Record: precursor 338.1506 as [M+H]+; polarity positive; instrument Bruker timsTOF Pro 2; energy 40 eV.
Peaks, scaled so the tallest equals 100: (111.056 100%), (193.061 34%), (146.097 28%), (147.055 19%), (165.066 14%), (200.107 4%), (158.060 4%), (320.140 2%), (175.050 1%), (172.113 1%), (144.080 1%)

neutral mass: 337.1426
formula: C19H19N3O3
rdbe: 12
groups: amide; lactam; phenol; benzene ring; pyridine
smiles: O=C(Nc1cnccc1O)C1CC(=O)N(c2ccc3c(c2)CCC3)C1
